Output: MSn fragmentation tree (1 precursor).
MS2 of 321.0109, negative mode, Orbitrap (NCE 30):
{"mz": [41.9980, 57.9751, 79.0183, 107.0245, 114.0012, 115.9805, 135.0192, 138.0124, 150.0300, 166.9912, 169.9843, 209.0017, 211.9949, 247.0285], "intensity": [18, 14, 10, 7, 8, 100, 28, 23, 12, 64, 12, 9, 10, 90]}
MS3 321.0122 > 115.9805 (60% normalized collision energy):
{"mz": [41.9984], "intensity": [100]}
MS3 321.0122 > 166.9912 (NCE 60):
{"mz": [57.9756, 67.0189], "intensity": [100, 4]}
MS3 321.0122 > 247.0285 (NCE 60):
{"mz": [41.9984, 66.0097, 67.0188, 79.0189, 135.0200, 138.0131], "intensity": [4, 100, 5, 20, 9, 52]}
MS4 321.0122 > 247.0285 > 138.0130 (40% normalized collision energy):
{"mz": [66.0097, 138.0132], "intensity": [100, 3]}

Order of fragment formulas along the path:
C12H9N4O3S2- -(C6H6N2OS)-> C6H3N2O2S-
Adduct	[M-H]-
Formula	C12H10N4O3S2
Smiles	Cc1csc(NC(=O)CSc2nnc(-c3ccco3)o2)n1
